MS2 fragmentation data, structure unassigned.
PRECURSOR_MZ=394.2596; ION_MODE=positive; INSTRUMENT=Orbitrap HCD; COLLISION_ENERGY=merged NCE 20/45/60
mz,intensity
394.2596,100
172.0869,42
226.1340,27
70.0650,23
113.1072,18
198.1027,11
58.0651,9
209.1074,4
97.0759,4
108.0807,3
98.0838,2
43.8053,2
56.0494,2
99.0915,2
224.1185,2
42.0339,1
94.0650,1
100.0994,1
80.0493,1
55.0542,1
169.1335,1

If [M+H]+ is correct, the neutral compound is 394.2596 - 1.0073 = 393.2523 Da.
Tolerance 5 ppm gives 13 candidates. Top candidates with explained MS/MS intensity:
C23H31N5O -1.4 ppm, 99%
C20H32FN5O2 -4.3 ppm, 71%
C16H36N5O4P +4.7 ppm, 51%
The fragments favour C23H31N5O (-1.4 ppm; RDBE 11).
Which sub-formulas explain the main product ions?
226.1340 C14H16N3+, loss of C9H16N2O
209.1074 C14H13N2+, loss of C9H19N3O
198.1027 C12H12N3+, loss of C11H20N2O
172.0869 C10H10N3+, loss of C13H22N2O
113.1072 C6H13N2+, loss of C17H19N3O
70.0650 C4H8N+, loss of C19H24N4O
58.0651 C3H8N+, loss of C20H24N4O
Parts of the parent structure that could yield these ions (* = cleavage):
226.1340 *C1CCN(c2nc3c(cc2C#N)CCC3)CC1
113.1072 *CN1CCN(C)CC1
These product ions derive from CN1CCN(CC#CCOC2CCN(c3nc4c(cc3C#N)CCC4)CC2)CC1, molecular formula C23H31N5O.
